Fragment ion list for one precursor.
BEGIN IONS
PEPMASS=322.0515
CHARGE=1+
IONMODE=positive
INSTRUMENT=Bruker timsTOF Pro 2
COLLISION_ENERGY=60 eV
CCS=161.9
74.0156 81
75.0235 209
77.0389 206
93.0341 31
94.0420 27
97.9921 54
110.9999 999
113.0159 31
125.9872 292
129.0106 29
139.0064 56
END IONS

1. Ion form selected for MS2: [M+H]+
2. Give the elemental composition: C12H16ClNO5S
3. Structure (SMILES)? CCCN(CC(=O)O)S(=O)(=O)c1cc(Cl)ccc1OC
4. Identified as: 2-(N-propyl-5-chloro-2-methoxybenzenesulfonamido)acetic acid
